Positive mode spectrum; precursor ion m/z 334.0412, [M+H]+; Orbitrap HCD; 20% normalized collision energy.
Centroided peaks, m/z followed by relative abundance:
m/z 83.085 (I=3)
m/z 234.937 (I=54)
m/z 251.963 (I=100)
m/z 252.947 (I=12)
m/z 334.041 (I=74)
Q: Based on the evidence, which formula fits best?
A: C11H16IN3O
Q: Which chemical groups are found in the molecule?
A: amide, pyrazole
Q: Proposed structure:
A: Cn1cc(I)c(C(=O)NC2CCCCC2)n1
Q: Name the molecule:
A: N-cyclohexyl-4-iodo-1-methyl-1H-pyrazole-3-carboxamide
